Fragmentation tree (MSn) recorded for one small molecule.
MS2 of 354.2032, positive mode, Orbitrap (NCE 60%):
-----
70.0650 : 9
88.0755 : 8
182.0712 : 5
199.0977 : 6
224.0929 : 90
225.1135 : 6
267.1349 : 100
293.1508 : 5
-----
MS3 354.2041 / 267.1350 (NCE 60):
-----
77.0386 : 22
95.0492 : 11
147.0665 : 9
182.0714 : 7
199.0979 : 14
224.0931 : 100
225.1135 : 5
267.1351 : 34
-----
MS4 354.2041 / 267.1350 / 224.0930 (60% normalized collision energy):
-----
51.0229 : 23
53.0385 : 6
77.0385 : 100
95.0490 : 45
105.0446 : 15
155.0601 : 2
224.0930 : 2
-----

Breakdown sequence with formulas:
C18H24N7O+, minus C4H9NO gives C14H15N6+, minus C2H5N gives C12H10N5+
ADDUCT	[M+H]+
FORMULA	C18H23N7O
SMILES	c1ccc(Nc2nc(N3CCN(CCO)CC3)nc3c2cnn3C)cc1
